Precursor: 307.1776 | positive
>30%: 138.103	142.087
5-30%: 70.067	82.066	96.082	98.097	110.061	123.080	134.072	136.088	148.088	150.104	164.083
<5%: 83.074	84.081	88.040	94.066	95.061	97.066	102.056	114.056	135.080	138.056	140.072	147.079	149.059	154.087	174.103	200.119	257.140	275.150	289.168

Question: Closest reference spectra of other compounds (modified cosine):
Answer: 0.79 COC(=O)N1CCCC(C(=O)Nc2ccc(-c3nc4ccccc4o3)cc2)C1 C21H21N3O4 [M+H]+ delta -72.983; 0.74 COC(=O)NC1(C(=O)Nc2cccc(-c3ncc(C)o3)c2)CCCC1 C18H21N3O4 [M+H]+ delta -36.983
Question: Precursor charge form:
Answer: [M+H]+
Question: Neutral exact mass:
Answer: 306.1692
Question: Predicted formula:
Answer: C15H22N4O3
Question: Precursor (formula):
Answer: C15H23N4O3+
Question: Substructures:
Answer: amide, methoxy, carbamate, pyridine, piperidine
Question: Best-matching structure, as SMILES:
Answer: COC(=O)N1CCCC(C(=O)Nc2cccnc2N(C)C)C1
Question: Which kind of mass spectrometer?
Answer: Bruker timsTOF Pro 2
Question: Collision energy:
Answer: 40 eV
